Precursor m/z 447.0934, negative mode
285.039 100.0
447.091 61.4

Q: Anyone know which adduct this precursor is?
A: [M-H]-
Q: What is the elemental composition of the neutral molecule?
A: C21H20O11
Q: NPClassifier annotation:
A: Shikimates and Phenylpropanoids / Flavonoids
Q: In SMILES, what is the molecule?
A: O=c1cc(-c2ccc(OC3OC(CO)C(O)C(O)C3O)c(O)c2)oc2cc(O)cc(O)c12
Q: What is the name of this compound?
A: luteolin-4'-o-glucoside
Q: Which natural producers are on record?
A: Punica granatum, Pseudognaphalium affine and 9 more
Q: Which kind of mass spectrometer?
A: Orbitrap ID-X
Q: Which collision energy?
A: NCE 20
